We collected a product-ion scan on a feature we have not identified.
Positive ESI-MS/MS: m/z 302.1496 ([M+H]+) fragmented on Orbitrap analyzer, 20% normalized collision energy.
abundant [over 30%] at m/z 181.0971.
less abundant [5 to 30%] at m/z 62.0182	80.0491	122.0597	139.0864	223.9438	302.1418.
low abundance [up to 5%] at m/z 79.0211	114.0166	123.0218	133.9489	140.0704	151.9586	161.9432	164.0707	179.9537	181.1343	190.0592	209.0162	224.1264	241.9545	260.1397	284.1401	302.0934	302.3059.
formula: C16H19N3O3
smiles: COc1ccc(NC(C)=O)cc1NC(=O)CCn1cccc1
